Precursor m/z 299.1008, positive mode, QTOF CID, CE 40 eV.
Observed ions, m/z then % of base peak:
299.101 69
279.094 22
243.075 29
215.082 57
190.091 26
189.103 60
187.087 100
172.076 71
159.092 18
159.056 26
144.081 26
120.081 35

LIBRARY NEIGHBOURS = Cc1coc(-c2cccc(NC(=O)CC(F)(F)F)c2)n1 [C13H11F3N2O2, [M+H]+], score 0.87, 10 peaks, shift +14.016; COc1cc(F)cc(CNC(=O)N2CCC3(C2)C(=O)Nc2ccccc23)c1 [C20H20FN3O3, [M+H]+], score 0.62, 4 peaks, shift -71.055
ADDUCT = [M+H]+
CANDIDATE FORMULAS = C11H14F4N2O3 (-1.8 ppm), C14H13F3N2O2 (+2.1 ppm), C8H18N4O6S (-4.0 ppm), C9H16F2N4O3S (+8.1 ppm); 45 CHNOPSFCl formulas within 10 ppm
FORMULA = C14H13F3N2O2
SMILES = Cc1coc(-c2cc(NC(=O)CC(F)(F)F)ccc2C)n1
